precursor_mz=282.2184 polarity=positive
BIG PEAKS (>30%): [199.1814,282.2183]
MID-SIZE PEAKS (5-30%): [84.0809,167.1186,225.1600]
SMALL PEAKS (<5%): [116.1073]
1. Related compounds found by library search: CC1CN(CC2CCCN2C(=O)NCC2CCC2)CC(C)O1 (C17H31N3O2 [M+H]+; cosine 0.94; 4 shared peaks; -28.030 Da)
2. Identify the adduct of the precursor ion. [M+H]+
3. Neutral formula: C15H27N3O2
4. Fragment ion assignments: 225.1600 C12H21N2O2+; 199.1814 C11H23N2O+; 167.1186 C9H15N2O+; 84.0809 C5H10N+
5. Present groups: tertiary amine; urea; morpholine; pyrrolidine
6. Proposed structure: C1C(C)OC(C)CN1CC1CCCN1C(=O)NC1CC1
7. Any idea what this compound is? N-cyclopropyl-2-[(2,6-dimethylmorpholin-4-yl)methyl]pyrrolidine-1-carboxamide
8. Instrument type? Bruker timsTOF Pro 2
9. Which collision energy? 20 eV
10. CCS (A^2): 168.4
